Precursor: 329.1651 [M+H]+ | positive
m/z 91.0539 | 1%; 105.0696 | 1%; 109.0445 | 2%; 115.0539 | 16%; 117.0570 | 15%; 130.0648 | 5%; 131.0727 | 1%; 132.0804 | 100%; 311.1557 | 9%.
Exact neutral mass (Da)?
328.1587
Top-ranked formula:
C19H21FN2O2
Class-specific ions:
109.0445 = fluorobenzyl
Which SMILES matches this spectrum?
CC(Cc1ccccc1F)NC(=O)NC1Cc2ccccc2C1O
Title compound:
rac-1-[1-(2-fluorophenyl)propan-2-yl]-3-[(1R,2R)-1-hydroxy-2,3-dihydro-1H-inden-2-yl]urea
MS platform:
Orbitrap ID-X
Which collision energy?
merged NCE 15/20/60
